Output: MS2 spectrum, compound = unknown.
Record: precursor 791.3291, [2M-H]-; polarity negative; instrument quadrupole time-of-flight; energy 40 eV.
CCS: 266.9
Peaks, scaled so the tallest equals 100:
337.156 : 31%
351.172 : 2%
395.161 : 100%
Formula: C22H24N2O5
Smiles: Cc1ccc(N2CCCC2=O)c(C(=O)NCCc2ccc(OCC(=O)O)cc2)c1
